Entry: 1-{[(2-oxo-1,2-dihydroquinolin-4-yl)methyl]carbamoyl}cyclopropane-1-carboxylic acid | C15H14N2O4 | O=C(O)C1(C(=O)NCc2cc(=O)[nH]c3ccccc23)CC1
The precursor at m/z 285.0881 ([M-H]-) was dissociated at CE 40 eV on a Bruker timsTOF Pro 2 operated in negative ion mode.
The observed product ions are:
"mass/charge","RelativeIntensity","Ion"
"116.051","0.13","C8H6N-"
"144.046","0.66","C9H6NO-"
"146.061","0.05","C9H8NO-"
"158.049","0.05",""
"171.055","0.03","C10H7N2O-"
"172.065","0.02","C10H8N2O-"
"173.072","1.00","C10H9N2O-"
"183.056","0.09","C11H7N2O-"
"199.050","0.13","C11H7N2O2-"
"223.087","0.09","C14H11N2O-"
"241.099","0.07","C14H13N2O2-"
CCS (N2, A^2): 170.8
